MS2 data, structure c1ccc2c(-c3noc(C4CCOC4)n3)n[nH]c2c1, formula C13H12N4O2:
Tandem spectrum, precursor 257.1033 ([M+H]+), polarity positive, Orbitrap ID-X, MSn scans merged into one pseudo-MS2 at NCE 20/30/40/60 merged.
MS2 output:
strong (>30%): 159.0664 [C8H7N4+]
medium (5-30%): 65.0385 71.0490 [C4H7O+] 92.0494 99.0439 132.0556 41.0385 [C3H5+] 43.0541 [C3H7+] 257.1030 [C13H13N4O2+] 118.0524 [C7H6N2+] 90.0337 105.0446 [C6H5N2+] 117.0446 [C7H5N2+] 95.0490
